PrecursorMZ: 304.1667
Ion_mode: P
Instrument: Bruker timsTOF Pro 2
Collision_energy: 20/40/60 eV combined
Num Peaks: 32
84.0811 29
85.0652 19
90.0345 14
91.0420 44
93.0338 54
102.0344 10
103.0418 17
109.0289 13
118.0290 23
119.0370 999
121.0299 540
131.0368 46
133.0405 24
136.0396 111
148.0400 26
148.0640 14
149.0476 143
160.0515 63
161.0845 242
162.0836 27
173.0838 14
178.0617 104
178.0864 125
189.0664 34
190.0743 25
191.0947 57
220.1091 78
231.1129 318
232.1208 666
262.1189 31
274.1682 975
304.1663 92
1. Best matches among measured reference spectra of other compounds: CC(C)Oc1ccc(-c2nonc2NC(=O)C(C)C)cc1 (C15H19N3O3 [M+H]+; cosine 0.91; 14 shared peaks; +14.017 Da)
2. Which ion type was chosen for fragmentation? [M+H]+
3. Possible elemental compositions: C16H21N3O3 (+3.7 ppm), C14H23F2N3S (+4.4 ppm), C13H22F5NO (-9.0 ppm); 22 CHNOPSFCl formulas within 10 ppm
4. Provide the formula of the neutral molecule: C16H21N3O3
5. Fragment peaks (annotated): 220.1091 C11H14N3O2+, 178.0617 C8H8N3O2+, 160.0515 C8H6N3O+
6. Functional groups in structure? amide; benzene ring
7. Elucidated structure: CCCCC(=O)Nc1nonc1-c1ccc(OC(C)C)cc1
